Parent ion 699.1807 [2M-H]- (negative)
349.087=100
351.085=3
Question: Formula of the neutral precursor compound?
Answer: C16H18N2O5S
Question: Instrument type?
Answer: Bruker timsTOF Pro 2
Question: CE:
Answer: 20 eV
Question: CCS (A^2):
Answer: 247.4
